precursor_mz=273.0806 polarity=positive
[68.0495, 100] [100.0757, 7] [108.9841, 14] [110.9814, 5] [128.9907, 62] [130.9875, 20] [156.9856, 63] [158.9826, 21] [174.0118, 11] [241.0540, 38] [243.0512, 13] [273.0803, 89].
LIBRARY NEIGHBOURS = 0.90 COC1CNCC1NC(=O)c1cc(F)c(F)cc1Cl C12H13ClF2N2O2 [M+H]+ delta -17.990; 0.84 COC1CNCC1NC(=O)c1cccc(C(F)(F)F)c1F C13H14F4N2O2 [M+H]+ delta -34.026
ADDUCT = [M+H]+
CANDIDATE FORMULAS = C12H14ClFN2O2 (+2.0 ppm), C8H12F4N4S (+5.3 ppm), C11H17N2O2PS (-5.6 ppm), C9H14F2O7 (+9.4 ppm); 32 CHNOPSFCl formulas within 10 ppm
FORMULA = C12H14ClFN2O2
FRAGMENTS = 241.0540 C11H11ClFN2O+; 174.0118 C7H6ClFNO+; 156.9856 C7H3ClFO+; 128.9907 C6H3ClF+; 108.9841 C6H2Cl+; 100.0757 C5H10NO+; 68.0495 C4H6N+
SMILES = COC1CNCC1NC(=O)c1ccc(Cl)c(F)c1
INSTRUMENT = Bruker timsTOF Pro 2
COLLISION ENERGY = 20/40/60 eV combined
CCS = 162.6
